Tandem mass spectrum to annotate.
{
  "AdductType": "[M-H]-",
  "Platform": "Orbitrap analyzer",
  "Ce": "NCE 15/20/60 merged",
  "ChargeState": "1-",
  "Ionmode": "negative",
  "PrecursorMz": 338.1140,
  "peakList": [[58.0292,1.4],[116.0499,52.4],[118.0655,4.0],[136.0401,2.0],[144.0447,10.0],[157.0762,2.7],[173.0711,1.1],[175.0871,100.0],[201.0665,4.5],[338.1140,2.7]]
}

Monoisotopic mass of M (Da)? 339.1219. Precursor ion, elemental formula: C18H16N3O4-. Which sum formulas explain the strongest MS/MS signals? 201.0665 C11H9N2O2-, 175.0871 C10H11N2O-, 144.0447 C9H6NO-, 118.0655 C8H8N-, 116.0499 C8H6N-. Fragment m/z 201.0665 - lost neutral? C7H7NO2. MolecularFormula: C18H17N3O4. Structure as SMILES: CNC(=O)C1Cc2ccccc2N1C(=O)Nc1ccc2c(c1)OCO2.
